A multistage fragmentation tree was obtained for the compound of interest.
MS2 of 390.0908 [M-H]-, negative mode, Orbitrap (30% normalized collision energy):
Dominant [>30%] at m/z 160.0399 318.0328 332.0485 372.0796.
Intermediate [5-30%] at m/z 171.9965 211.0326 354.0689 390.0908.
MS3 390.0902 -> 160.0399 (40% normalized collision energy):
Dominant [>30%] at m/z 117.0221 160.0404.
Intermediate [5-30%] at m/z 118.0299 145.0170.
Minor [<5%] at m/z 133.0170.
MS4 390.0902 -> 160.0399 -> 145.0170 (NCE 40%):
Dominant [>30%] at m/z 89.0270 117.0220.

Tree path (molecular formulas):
C20H18ClFNO4- -(C11H12ClFO2)-> C9H6NO2- -(CH3)-> C8H3NO2-
formula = C20H19ClFNO4
class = Benzopyrans / 1-benzopyrans
smiles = CC(=O)c1ccc2c(c1)C(NC(=O)c1ccc(F)c(Cl)c1)C(O)C(C)(C)O2
name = Tonabersat
